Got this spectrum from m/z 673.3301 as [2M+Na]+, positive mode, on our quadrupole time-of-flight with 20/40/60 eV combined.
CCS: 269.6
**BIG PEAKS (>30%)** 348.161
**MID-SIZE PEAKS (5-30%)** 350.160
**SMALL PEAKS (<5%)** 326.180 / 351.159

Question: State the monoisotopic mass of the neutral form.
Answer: 325.1712
Question: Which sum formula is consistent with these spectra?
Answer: C17H27NO3S
Question: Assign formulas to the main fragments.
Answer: 348.161 C17H27NNaO3S+
